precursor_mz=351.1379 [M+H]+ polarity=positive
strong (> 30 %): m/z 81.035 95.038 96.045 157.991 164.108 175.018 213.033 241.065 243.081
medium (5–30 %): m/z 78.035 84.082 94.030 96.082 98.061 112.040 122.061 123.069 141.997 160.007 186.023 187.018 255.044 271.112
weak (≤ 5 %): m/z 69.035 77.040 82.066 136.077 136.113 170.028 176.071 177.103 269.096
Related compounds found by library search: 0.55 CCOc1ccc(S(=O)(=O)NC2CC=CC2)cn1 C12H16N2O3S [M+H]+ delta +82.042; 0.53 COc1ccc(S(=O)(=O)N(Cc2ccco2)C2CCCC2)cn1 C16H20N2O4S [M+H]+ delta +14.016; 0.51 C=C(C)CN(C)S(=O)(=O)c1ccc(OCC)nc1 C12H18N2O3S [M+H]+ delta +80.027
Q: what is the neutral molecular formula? C17H22N2O4S
Which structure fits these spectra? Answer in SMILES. C(C)Oc1ccc(S(=O)(=O)N(Cc2ccco2)C2CCCC2)cn1
Instrument: Bruker timsTOF Pro 2
CE: 40 eV
Collision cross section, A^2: 179.7
